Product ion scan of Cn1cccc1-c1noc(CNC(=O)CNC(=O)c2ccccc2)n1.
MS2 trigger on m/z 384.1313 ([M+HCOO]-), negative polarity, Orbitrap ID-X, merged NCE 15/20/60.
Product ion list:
strong (>30%): 338.1246
medium (5-30%): 41.9980 71.0244 116.0498 160.0394 232.0716
weak (<5%): 111.0193 189.0659
